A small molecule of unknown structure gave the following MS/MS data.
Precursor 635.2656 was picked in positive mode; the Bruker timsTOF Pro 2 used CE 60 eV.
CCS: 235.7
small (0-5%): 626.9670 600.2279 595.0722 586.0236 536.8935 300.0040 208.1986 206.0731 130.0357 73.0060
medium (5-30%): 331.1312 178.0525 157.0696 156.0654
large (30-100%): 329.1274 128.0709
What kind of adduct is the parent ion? [2M+Na]+. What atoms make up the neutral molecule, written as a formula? C16H19FN2O3. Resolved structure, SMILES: c1c(NC(=O)C2COCCN2C(C)=O)ccc(C2CC2)c1F.
